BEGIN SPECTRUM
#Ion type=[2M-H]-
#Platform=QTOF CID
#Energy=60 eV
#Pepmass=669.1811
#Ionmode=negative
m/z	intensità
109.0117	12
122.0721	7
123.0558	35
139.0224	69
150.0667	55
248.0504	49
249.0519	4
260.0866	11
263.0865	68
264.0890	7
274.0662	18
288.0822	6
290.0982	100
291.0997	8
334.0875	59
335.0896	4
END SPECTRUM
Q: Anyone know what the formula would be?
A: C15H17N3O4S
Q: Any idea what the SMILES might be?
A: CC(C)(C(=O)O)n1cc(NC(=O)c2cc3c(s2)CCOC3)cn1
